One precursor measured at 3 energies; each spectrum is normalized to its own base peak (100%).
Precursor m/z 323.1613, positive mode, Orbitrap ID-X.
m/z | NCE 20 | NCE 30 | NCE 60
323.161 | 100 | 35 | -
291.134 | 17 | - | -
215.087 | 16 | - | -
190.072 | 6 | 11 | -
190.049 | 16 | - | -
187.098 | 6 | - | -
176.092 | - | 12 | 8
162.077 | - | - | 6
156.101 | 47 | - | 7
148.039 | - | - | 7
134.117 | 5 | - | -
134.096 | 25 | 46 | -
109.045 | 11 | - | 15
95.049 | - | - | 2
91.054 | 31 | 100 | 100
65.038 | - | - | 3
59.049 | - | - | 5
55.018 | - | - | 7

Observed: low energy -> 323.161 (C17H19N6O+) base peak; high energy -> 91.054 (C7H7+) base peak.
ADDUCT: [M+H]+
FRAGMENTS: 291.134 C16H15N6+, 190.072 C8H8N5O+, 176.092 C8H10N5+, 134.096 C9H12N+, 91.054 C7H7+
FORMULA: C17H18N6O
SMILES: Cn1ncc2c(N3CCN(Cc4ccccc4)C(=O)C3)ncnc21
NAME: 1-benzyl-4-{1-methyl-1H-pyrazolo[3,4-d]pyrimidin-4-yl}piperazin-2-one
